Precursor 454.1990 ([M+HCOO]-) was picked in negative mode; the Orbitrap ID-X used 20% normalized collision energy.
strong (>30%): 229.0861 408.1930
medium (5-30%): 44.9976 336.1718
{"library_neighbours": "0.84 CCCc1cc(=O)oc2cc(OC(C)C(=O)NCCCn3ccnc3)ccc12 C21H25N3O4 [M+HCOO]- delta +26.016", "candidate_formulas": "C15H29ClFN7O3 (+0.9 ppm), C23H27N3O4 (+1.6 ppm), C21H32NO5P (-2.5 ppm), C15H31F4N3O3S (-3.5 ppm), C18H36ClN3OS2 (+4.8 ppm); 43 CHNOPSFCl formulas within 5 ppm", "formula": "C23H27N3O4", "precursor_ion": "C24H28N3O6-", "fragments": "408.1930 C23H26N3O4-, 336.1718 C20H22N3O2-, 229.0861 C14H13O3-", "rdbe": "12", "groups": "amide, benzene ring, imidazole", "smiles": "Cc1c(OC(C)C(=O)NCCCn2ccnc2)ccc2c3c(c(=O)oc12)CCCC3", "name": "N-[3-(1H-imidazol-1-yl)propyl]-2-[(4-methyl-6-oxo-7,8,9,10-tetrahydro-6H-benzo[c]chromen-3-yl)oxy]propanamide"}
